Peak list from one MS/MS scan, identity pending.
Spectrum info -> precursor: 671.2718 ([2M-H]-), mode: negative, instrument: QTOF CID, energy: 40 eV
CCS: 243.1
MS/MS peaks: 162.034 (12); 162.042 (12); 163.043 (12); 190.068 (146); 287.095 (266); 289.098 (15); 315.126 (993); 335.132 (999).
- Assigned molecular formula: C16H18F2N4O2
- What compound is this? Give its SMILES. O=C(NCCCc1nc(=O)[nH][nH]1)C1(c2ccc(F)cc2F)CCC1
